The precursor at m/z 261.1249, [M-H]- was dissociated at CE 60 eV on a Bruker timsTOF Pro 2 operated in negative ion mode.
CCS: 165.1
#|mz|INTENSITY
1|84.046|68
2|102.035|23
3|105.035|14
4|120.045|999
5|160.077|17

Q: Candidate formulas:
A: C14H18N2O3 (+1.7 ppm), C12H20F2N2S (+2.5 ppm), C11H19FN2O4 (-2.7 ppm), C13H23ClO3 (-5.3 ppm); 13 CHNOPSFCl formulas within 10 ppm
Q: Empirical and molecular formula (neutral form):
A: C14H18N2O3
Q: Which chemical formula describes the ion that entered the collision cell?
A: C14H17N2O3-
Q: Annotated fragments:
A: 120.045 C7H6NO-, 84.046 C4H6NO-
Q: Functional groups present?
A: amide, alcohol, benzene ring
Q: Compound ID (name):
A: rac-N1-[(1R,2S)-2-(hydroxymethyl)cyclopentyl]benzene-1,4-dicarboxamide
Q: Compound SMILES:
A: NC(=O)c1ccc(C(=O)NC2CCCC2CO)cc1
